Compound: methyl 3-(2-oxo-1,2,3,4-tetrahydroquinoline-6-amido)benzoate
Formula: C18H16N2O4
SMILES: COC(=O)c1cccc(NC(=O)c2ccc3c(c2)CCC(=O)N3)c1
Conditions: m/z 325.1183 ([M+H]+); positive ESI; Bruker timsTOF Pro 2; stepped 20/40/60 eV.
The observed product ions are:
high (over 30%): 174.0555 [C10H8NO2+], 293.0928 [C17H13N2O3+]
mid (5 to 30%): 91.0547 [C7H7+], 104.0498 [C7H6N+], 117.0579 [C8H7N+], 118.0656 [C8H8N+], 146.0605 [C9H8NO+], 325.1191 [C18H17N2O4+]
Collision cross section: 184.9
